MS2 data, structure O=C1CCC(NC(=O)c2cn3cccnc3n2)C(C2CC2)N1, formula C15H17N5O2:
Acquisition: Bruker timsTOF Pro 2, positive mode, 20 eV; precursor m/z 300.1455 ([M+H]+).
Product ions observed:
93.070 : 27, 121.065 : 39, 138.092 : 333, 146.036 : 422, 163.062 : 999,
255.125 : 76, 265.109 : 23, 282.136 : 125, 283.121 : 299, 300.146 : 422
CCS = 176.4
